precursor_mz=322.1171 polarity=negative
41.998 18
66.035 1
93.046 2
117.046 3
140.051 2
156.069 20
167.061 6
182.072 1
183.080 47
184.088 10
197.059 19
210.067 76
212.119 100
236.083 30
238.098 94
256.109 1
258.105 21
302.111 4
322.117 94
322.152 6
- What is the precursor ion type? [M-H]-
- Possible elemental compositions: C14H13N9O (+0.2 ppm), C16H16F3N3O (-0.5 ppm), C8H18ClF4N7 (-1.4 ppm), C14H21N5S2 (+1.7 ppm); 20 CHNOPSFCl formulas within 5 ppm
- Write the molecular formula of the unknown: C16H16F3N3O
- Peaks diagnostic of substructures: 41.998 = cyanate
- Report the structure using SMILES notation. c12nc(-c3cccc(NC(=O)CC(F)(F)F)c3)cn1CCCC2
- Which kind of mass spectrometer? Orbitrap ID-X, MSn scans merged into one pseudo-MS2
- Which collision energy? NCE 20/30/40/60 merged
